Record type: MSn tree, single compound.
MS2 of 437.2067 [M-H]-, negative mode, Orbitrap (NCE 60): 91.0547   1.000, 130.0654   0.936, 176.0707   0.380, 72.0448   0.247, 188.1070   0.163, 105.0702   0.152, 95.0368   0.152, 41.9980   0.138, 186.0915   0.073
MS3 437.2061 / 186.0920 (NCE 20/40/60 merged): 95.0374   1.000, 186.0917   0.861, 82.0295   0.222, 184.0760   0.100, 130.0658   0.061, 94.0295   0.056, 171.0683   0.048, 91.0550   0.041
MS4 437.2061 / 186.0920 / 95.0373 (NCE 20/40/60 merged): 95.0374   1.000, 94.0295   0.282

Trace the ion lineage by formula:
C25H29N2O5-, minus C13H17NO4 gives C12H12NO-, minus C7H7 gives C5H5NO-
formula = C25H30N2O5
class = Carboxylic acids and derivatives / Amino acids, peptides, and analogues
name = quinapril
smiles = CCOC(=O)C(CCc1ccccc1)NC(C)C(=O)N1Cc2ccccc2CC1C(=O)O
